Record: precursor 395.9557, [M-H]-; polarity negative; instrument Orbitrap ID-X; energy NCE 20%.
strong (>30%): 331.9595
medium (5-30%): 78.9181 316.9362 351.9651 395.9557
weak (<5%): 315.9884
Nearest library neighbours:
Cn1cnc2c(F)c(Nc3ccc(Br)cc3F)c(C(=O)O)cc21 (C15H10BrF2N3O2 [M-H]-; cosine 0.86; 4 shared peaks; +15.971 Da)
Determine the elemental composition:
C15H10BrClFN3O2
Q: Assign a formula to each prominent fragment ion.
351.9651 C14H9BrClFN3-; 331.9595 C14H8BrClN3-; 315.9884 C14H8BrFN3-
Neutral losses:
CO2 (carbon dioxide) to 351.9651
What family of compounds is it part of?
Benzene and substituted derivatives / Benzoic acids and derivatives
Compound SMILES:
Cn1cnc2c(F)c(Nc3ccc(Br)cc3Cl)c(C(=O)O)cc21
